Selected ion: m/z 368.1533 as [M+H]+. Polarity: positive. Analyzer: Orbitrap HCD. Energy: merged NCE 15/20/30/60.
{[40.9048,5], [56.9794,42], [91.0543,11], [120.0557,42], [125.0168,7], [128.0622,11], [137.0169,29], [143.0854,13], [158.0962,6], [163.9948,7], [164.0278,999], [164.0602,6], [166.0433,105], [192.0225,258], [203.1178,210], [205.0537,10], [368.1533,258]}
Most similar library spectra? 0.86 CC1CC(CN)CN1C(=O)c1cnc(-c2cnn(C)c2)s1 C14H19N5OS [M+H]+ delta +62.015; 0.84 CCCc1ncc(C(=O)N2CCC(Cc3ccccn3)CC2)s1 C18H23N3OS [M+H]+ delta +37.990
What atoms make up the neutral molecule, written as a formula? C19H21N5OS
Fragment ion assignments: 203.1178 C12H15N2O+; 192.0225 C8H6N3OS+; 164.0278 C7H6N3S+
Propose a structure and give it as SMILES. c1cccc(C2CN(C(=O)c3cnc(-c4cnn(C)c4)s3)CC2CN)c1
